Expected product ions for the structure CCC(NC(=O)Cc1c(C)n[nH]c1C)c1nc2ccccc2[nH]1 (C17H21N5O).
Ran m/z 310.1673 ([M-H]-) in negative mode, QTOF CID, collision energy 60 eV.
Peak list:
+++ 30-100%: m/z 143.0619 [C9H7N2-],117.0457 [C7H5N2-]
++ 5-30%: m/z 174.1032 [C10H12N3-],157.0774 [C10H9N2-]
+ 0-5%: m/z 141.0469 [C9H5N2-],130.0519 [C8H6N2-]
Collision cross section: 178.3
